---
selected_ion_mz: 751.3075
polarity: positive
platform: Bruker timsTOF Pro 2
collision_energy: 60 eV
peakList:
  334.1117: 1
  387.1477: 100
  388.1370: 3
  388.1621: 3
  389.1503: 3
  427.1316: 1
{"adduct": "[2M+Na]+", "formula": "C22H21FN2O2"}
